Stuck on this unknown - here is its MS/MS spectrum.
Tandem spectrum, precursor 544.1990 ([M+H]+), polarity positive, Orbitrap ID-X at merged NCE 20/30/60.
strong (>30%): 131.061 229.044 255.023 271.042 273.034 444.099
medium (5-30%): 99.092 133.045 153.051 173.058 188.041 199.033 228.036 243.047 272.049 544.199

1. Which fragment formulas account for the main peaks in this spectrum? 444.099 C22H17F3N3O2S+, 255.023 C13H7N2O2S+, 173.058 C9H8F3+, 153.051 C9H7F2+, 133.045 C9H6F+, 131.061 C8H7N2+, 99.092 C5H11N2+
2. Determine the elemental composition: C27H28F3N5O2S
3. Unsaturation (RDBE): 15
4. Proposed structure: CC(Oc1cc(-n2cnc3ccc(CN4CCN(C)CC4)cc32)sc1C(N)=O)c1ccccc1C(F)(F)F
